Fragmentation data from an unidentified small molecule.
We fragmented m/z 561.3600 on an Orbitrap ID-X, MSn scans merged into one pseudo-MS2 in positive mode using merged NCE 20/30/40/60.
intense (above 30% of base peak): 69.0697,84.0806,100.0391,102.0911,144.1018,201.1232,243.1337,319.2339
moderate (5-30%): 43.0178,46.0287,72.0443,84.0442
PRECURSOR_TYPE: [M+H]+. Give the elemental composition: C25H48N6O8. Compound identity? deferoxamine. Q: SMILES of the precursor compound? CC(=O)N(O)CCCCCNC(=O)CCC(=O)N(O)CCCCCNC(=O)CCC(=O)N(O)CCCCCN.
